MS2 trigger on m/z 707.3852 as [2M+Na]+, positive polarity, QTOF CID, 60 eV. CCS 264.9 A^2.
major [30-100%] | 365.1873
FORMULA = C17H30N2O3S
RDBE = 4
